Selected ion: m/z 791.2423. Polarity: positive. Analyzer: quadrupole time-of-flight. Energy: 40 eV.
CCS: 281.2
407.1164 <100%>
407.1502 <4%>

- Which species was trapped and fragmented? [2M+Na]+
- Formula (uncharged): C19H20N4O3S
